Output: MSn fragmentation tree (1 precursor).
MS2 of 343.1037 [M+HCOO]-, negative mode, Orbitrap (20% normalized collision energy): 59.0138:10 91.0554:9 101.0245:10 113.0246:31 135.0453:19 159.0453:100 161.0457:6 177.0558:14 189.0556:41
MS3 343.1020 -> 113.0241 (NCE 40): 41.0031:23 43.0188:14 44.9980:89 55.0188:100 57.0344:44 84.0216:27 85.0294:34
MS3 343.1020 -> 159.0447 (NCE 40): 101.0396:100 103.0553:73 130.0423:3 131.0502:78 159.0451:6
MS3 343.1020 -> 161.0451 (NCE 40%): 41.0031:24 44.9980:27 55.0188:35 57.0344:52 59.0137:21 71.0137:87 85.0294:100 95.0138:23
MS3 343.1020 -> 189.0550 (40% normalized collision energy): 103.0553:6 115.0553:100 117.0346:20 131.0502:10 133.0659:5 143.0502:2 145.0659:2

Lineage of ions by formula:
C15H19O9- -(C10H14O6)-> C5H5O3-
C15H19O9- -(C5H12O7)-> C10H7O2-
C15H19O9- -(C9H10O4)-> C6H9O5-
C15H19O9- -(C4H10O6)-> C11H9O3-
Which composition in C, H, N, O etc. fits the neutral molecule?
C14H18O7
Assigned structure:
O=C(Cc1ccccc1)OC1C(O)OC(CO)C(O)C1O
